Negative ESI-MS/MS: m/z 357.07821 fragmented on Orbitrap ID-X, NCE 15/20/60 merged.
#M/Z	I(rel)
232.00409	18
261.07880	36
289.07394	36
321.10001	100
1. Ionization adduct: [M+Cl]-
2. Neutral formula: C16H19ClN2O3
3. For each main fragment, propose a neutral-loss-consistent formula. 321.10001 C16H18ClN2O3-; 289.07394 C15H14ClN2O2-
4. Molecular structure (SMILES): COC(=O)c1c(NCCC(C)C)c2cccc(Cl)c2[nH]c1=O
5. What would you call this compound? METHYL 8-CHLORO-4-[(3-METHYLBUTYL)AMINO]-2-OXO-1,2-DIHYDROQUINOLINE-3-CARBOXYLATE
